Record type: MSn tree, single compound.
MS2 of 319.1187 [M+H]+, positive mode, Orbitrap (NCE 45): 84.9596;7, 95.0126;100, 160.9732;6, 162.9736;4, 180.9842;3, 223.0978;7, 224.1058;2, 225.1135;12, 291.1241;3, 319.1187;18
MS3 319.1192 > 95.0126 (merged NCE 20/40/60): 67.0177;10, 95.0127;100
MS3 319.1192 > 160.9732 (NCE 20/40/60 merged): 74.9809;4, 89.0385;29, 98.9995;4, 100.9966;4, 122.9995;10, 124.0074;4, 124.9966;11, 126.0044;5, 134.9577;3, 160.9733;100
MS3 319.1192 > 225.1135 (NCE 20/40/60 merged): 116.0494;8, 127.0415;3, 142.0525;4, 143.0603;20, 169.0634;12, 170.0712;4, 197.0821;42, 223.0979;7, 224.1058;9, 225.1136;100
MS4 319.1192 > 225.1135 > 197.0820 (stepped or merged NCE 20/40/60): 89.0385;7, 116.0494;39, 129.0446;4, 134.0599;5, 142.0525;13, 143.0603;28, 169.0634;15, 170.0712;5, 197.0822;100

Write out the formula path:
C18H15N4O2+ -(C13H12N4)-> C5H3O2+
C18H15N4O2+ -(C5H2O2)-> C13H13N4+ -(C2H4)-> C11H9N4+
1. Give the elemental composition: C18H14N4O2
2. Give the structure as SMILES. N#Cc1cccc(-c2cn3c(n2)N(C(=O)c2ccoc2)CCC3)c1
3. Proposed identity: 3-[8-(FURAN-3-CARBONYL)-5H,6H,7H,8H-IMIDAZO[1,2-A]PYRIMIDIN-2-YL]BENZONITRILE
